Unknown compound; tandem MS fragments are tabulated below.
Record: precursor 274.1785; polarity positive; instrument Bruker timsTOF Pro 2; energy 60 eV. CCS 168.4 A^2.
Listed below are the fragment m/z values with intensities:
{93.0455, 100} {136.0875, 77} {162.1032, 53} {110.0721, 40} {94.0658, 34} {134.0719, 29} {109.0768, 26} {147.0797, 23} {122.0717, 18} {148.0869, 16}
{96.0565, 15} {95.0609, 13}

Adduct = [M+H]+
Precursor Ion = C13H20N7+
Formula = C13H19N7
Groups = tertiary amine; aniline nitrogen; piperazine; pyrimidine
Smiles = Cc1cnc(N2CCN(Cc3n[nH]c(C)n3)CC2)nc1
